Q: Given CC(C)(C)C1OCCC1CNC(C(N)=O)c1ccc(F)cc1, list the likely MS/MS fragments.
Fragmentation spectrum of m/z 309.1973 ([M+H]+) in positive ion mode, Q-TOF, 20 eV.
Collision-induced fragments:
{123.117, 6}[C9H15+]  {124.056, 32}[C7H7FN+]  {127.112, 6}[C8H15O+]  {138.072, 16}[C8H9FN+]  {152.051, 25}[C8H7FNO+]  {181.078, 81}[C9H10FN2O+]  {264.176, 13}[C16H23FNO+]  {309.198, 100}[C17H26FN2O2+]
CCS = 173.0
